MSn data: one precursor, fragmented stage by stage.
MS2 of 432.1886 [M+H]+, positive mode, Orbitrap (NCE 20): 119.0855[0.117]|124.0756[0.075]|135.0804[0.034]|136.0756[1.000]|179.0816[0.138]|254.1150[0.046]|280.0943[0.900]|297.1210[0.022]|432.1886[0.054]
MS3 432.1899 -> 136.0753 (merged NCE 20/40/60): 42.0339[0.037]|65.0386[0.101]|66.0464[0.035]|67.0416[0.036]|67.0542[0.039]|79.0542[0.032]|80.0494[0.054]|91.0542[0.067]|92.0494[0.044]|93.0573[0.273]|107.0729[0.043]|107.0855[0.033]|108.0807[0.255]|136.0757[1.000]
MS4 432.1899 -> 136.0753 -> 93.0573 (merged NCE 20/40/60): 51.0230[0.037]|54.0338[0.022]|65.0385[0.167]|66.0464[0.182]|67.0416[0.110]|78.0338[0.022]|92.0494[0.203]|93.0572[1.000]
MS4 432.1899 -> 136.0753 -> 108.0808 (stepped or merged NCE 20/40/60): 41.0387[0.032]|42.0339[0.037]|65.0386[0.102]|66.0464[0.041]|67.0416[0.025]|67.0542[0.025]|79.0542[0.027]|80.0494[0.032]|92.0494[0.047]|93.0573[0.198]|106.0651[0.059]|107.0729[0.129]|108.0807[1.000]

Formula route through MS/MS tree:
C23H25F3N3O2+ -(C15H15F3N2O)-> C8H10NO+ -(C2H3O)-> C6H7N+
C23H25F3N3O2+ -(C15H15F3N2O)-> C8H10NO+ -(CO)-> C7H10N+
Formula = C23H24F3N3O2
Smiles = c1(C(F)(F)F)ccc(Cn2cc(C)c(C(=O)NCc3c(C)cc(C)[nH]c3=O)c2C)cc1
Name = DM-01
